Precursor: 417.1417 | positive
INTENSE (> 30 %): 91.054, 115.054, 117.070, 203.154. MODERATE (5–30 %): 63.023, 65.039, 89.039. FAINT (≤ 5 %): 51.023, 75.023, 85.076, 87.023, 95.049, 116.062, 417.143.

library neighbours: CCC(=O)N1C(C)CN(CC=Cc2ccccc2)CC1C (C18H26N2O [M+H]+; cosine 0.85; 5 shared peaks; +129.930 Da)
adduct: [M+H]+
neutral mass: 416.1341
candidate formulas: C20H24N4O2S2 (+0.9 ppm), C16H25Cl2F3N4O (-3.2 ppm), C11H21F5N4O7 (+3.3 ppm); 97 CHNOPSFCl formulas within 5 ppm
formula: C20H24N4O2S2
groups: tertiary amine, aniline nitrogen, sulfonamide, benzene ring, piperazine
smiles: NS(=O)(=O)c1ccc(NC(=S)N2CCN(CC=Cc3ccccc3)CC2)cc1
instrument: Orbitrap ID-X, MSn scans merged into one pseudo-MS2
collision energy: stepped or merged NCE 15/20/40/60
